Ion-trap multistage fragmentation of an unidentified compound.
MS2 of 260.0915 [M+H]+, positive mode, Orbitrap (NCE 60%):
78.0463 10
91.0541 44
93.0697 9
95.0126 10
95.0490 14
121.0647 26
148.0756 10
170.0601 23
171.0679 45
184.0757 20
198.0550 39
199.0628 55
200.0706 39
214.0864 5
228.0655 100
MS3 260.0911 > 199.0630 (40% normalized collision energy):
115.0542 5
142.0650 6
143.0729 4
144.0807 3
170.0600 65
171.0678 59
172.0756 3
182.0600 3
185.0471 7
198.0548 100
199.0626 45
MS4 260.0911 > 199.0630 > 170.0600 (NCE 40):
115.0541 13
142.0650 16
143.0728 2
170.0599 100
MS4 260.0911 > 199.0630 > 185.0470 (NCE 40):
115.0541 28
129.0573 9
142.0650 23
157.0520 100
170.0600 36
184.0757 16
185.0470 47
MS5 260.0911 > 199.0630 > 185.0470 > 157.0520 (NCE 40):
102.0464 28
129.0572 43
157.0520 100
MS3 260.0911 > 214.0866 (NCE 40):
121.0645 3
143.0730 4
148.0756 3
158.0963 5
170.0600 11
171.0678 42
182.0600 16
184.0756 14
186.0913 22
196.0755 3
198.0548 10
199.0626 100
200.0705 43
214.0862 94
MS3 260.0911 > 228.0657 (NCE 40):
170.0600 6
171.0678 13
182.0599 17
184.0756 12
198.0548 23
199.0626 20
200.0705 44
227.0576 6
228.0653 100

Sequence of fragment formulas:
C14H14NO4+ -(C2H5O2)-> C12H9NO2+ -(CHO)-> C11H8NO+
C14H14NO4+ -(C2H5O2)-> C12H9NO2+ -(CH2)-> C11H7NO2+ -(CO)-> C10H7NO+
C14H14NO4+ -(CH2O2)-> C13H12NO2+
C14H14NO4+ -(CH4O)-> C13H10NO3+
1. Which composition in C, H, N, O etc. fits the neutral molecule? C14H13NO4
2. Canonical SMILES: COc1ccc(C)cc1-n1cc(C(=O)O)ccc1=O
3. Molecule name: 1-(2-methoxy-5-methylphenyl)-6-oxo-1,6-dihydropyridine-3-carboxylic acid
